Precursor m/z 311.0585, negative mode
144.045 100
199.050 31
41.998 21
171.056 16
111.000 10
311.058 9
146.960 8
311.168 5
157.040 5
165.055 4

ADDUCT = [M-H]-
FORMULA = C17H13ClN2O2
FRAGMENTS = 199.050 C11H7N2O2-; 171.056 C10H7N2O-; 144.045 C9H6NO-; 111.000 C6H4Cl-; 41.998 CNO-
DIAGNOSTIC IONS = 41.998 = cyanate
SMILES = O=C(NCc1cncc(-c2ccco2)c1)c1cccc(Cl)c1
INSTRUMENT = Orbitrap ID-X
COLLISION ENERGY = NCE 45
